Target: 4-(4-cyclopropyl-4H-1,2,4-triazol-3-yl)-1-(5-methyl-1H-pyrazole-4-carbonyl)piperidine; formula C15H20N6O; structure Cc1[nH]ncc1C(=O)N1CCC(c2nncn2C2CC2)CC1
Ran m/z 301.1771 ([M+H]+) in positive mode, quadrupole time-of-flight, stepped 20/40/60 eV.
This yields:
301.178	23
219.125	11
193.146	100
191.130	4
176.119	3
151.099	3
110.072	3
109.040	42
96.056	2
82.066	6
Collision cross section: 170.0
